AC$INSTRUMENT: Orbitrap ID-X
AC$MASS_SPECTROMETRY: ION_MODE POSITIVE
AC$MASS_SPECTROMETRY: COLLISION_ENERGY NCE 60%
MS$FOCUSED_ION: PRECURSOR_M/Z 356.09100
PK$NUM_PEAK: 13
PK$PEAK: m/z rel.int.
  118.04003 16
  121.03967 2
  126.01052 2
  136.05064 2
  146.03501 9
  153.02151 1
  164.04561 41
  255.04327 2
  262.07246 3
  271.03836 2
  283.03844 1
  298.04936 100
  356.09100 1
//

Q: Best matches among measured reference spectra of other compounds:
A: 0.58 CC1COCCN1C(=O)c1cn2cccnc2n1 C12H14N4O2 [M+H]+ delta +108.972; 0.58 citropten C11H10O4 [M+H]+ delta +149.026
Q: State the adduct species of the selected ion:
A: [M+H]+
Q: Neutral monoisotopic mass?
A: 355.0836
Q: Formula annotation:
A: C17H14ClN5O2
Q: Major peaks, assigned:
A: 298.04936 C14H9ClN5O+
Q: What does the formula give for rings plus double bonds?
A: 13
Q: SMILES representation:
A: O=c1c2cnc3nc(-c4ccc(Cl)cc4)nn3c2ccn1CCCO
